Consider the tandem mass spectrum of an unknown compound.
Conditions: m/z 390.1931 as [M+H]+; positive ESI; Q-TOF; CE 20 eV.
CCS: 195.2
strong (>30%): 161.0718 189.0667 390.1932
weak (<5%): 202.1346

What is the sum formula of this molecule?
C22H23N5O2
Structure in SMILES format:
Cn1c(=O)n(CC(=O)N2CCN(Cc3ccc(C#N)cc3)CC2)c2ccccc21
